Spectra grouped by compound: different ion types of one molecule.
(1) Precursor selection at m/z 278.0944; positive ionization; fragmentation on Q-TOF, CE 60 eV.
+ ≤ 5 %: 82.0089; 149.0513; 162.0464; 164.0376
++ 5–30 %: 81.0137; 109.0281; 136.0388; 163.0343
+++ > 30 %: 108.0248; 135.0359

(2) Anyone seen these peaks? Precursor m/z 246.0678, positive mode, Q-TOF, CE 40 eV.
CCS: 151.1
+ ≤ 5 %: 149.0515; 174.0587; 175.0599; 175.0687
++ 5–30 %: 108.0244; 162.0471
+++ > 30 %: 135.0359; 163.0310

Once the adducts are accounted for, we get 277.0871 from 278.0944 as [M+H]+; 277.0867 from 246.0678 as [M+H-CH3OH]+.
Formula: C13H12FN3O3. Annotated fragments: from the [M+H]+ precursor, 162.0464 C8H5FN3+, 135.0359 C7H4FN2+. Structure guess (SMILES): COC(=O)C1(NC(=O)c2cc(F)cc3[nH]cnc23)CC1. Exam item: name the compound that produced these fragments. methyl 1-(6-fluoro-1H-1,3-benzodiazole-4-amido)cyclopropane-1-carboxylate.
